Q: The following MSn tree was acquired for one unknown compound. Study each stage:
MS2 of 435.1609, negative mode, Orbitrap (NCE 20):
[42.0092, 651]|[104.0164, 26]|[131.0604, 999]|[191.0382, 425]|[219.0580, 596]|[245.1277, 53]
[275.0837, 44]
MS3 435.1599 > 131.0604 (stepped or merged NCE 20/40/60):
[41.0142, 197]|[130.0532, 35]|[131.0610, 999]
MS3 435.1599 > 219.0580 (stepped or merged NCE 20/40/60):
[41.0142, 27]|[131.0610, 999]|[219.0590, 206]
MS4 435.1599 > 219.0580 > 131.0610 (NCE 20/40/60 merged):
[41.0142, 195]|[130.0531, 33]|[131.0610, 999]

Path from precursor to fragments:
C22H23N6O2S- -(C13H14NO2)-> C9H9N5S-
{"adduct": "[M-H]-", "formula": "C22H24N6O2S", "smiles": "COc1ccc2c(CCNC(=O)C(C)Sc3nnnn3-c3cccc(C)c3)c[nH]c2c1"}
